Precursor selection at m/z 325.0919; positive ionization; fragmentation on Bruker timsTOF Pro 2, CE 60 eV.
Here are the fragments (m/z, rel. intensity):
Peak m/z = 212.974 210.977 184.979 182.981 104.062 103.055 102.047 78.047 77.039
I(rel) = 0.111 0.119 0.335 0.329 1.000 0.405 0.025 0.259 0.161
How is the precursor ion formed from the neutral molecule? [M+H]+
exact_mass_neutral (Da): 324.0837
Precursor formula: C15H22BrN2O+
What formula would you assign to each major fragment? 210.977 C9H8BrO+, 182.981 C8H8Br+, 104.062 C8H8+, 103.055 C8H7+, 77.039 C6H5+
Write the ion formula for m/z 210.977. C9H8BrO+
Neutral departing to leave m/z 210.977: C6H14N2
Which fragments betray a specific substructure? 77.039 = phenyl
What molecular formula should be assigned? C15H21BrN2O
Unsaturation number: 6
Functional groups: amide; tertiary amine; benzene ring; pyrrolidine; aryl bromide
Enter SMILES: Cc1cc(C(=O)NCC2CCN(C)C2)c(C)cc1Br
